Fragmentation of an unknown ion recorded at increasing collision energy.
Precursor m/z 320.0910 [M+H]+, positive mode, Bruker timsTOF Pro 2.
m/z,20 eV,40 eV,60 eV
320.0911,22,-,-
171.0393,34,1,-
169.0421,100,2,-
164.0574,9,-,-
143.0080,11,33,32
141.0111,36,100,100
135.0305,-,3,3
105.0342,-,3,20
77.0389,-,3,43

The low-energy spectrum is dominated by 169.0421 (C9H10ClO+), the high-energy spectrum by 141.0111 (C7H6ClO+).
Major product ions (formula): 169.0421 C9H10ClO+, 141.0111 C7H6ClO+, 105.0342 C7H5O+, 77.0389 C6H5+. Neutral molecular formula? C14H14ClN5O2. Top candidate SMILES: CCOc1ccc(CNc2nc(=O)c3cn[nH]c3[nH]2)cc1Cl.
